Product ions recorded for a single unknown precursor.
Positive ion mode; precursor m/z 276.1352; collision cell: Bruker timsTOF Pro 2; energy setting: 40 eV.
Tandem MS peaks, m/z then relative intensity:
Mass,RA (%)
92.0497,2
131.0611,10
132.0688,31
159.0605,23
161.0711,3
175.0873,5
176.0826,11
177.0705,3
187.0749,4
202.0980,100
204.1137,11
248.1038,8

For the [M+H]+ case the neutral comes to 276.1352 - 1.0073 = 275.1279 Da.
Mass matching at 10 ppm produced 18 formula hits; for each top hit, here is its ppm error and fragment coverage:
C14H17N3O3 +3.4 ppm, 88%
C10H21F3NO2P +6.3 ppm, 58%
C8H18N7O2P +7.1 ppm, 83%
C9H17F4N3O2 +8.1 ppm, 49%
C9H15F2N7O -9.8 ppm, 85%
Looks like C14H17N3O3 is the answer: fragments fit, +3.4 ppm, RDBE 8.
Peak-by-peak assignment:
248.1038 C12H14N3O3+, loss of ethylene (C2H4)
204.1137 C11H14N3O+, loss of C3H4O2
202.0980 C11H12N3O+, loss of C3H6O2
176.0826 C9H10N3O+, loss of C5H8O2
132.0688 C8H8N2+, loss of C6H10NO3
131.0611 C8H7N2+, loss of C6H11NO3
The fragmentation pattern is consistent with CCOC(=O)C(C)NC(=O)c1ccc2c(c1)ncn2C, formula C14H17N3O3.
